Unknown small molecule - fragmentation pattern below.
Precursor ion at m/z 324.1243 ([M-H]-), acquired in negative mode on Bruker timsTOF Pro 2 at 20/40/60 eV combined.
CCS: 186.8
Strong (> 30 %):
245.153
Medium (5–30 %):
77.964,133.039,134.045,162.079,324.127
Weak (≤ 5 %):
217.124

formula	C12H19N7O2S
smiles	CCn1cnc2c(NC3CCN(S(N)(=O)=O)CC3)ncnc21
name	4-[(9-ethyl-9H-purin-6-yl)amino]piperidine-1-sulfonamide
